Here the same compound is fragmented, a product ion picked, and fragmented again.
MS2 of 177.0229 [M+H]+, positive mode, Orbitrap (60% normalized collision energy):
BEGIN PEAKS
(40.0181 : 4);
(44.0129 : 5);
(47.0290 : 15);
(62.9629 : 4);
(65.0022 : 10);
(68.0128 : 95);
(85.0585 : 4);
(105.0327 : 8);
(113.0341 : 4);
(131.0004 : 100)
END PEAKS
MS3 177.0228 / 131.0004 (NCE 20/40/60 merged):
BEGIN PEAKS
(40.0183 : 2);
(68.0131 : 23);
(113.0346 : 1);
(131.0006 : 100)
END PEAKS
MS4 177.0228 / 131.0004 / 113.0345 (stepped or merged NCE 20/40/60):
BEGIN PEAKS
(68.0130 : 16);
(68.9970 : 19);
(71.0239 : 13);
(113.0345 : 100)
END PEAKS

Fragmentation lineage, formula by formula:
C6H7ClFN2O+, minus C2H3F gives C4H4ClN2O+
formula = C6H6ClFN2O
smiles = FCCOc1cnnc(Cl)c1
name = 3-Chloro-5-(2-fluoroethoxy)pyridazine
